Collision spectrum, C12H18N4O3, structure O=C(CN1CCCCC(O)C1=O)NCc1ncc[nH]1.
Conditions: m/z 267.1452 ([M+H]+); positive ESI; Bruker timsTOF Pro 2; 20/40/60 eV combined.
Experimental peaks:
≤ 5 % | 70.0659,96.0814
5–30 % | 81.0460,85.0658,98.0720,169.0979,249.1353
> 30 % | 114.0922,142.0869,170.0823,267.1461
Ion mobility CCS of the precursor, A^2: 158.6
